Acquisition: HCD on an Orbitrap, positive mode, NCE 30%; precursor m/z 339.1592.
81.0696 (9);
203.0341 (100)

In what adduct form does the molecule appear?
[M+H]+
Possible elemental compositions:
C21H22O4 (+0.3 ppm), C11H20F2N6O4 (+1.5 ppm), C22H18N4 (-3.6 ppm), C16H31ClOS2 (+4.3 ppm), C14H24F6S (+4.8 ppm); 26 CHNOPSFCl formulas within 5 ppm
Elemental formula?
C21H22O4
Q: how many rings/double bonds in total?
11
Substructures:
benzene ring, furan, prenyl
Structure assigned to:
Bergamottin
Putative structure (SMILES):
CC(C)=CCCC(C)=CCOc1c2ccoc2cc2oc(=O)ccc12
Organism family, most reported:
Rutaceae
